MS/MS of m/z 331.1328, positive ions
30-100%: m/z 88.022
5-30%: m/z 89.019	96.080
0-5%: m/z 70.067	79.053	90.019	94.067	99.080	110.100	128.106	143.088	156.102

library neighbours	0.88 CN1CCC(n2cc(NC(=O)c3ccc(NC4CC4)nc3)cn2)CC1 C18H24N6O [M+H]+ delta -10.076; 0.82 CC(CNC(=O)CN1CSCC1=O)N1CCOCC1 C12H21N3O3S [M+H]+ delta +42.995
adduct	[M+H]+
formula	C14H22N2O5S
precursor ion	C14H23N2O5S+
fragments	96.080 C6H10N+; 88.022 C3H6NS+; 79.053 C6H7+
smiles	COCC1(C(=O)O)CCN(C(=O)C2CSCN2C(C)=O)CC1
instrument	Bruker timsTOF Pro 2
collision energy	60 eV
ccs	170.8
